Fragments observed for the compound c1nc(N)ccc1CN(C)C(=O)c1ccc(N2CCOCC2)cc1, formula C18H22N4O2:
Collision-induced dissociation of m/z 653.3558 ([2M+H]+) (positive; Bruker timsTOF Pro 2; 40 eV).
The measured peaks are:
S (>30%)	327.1823 [C18H23N4O2+]
M (5-30%)	107.0608 [C6H7N2+],190.0870 [C11H12NO2+]
W (<5%)	221.1293 [C12H17N2O2+]
Ion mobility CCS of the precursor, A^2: 264.2
